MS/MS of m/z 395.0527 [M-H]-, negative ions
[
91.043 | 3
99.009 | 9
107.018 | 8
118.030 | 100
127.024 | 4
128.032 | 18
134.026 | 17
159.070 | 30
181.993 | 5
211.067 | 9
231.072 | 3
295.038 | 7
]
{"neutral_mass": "396.0591", "formula": "C17H14F2N2O5S", "fragments": "159.070 C10H9NO-, 128.032 C6H4F2N-, 118.030 C7H4NO-, 91.043 C6H5N-", "smiles": "c1cc(S(=O)(=O)Nc2ccc(F)cc2F)ccc1N1CC(C(=O)O)CC1=O", "instrument": "Bruker timsTOF Pro 2", "collision_energy": "60 eV", "ccs": "189.1"}
